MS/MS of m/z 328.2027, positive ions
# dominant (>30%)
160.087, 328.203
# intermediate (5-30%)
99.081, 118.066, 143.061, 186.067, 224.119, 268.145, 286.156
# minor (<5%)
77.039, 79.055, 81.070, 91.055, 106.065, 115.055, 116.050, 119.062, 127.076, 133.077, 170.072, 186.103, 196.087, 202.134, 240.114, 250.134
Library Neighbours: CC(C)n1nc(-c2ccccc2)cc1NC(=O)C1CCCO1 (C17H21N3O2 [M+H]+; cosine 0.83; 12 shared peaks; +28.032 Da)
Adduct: [M+H]+
Formula: C19H25N3O2
Fragments: 286.156 C16H20N3O2+; 186.067 C10H8N3O+; 160.087 C9H10N3+
Diagnostic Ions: 77.039 = phenyl
Name: 2-methyl-N-[3-phenyl-1-(propan-2-yl)-1H-pyrazol-5-yl]oxane-3-carboxamide
Smiles: CC1OCCCC1C(=O)Nc1cc(-c2ccccc2)nn1C(C)C
Instrument: Bruker timsTOF Pro 2
Collision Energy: stepped 20/40/60 eV
Ccs: 184.6
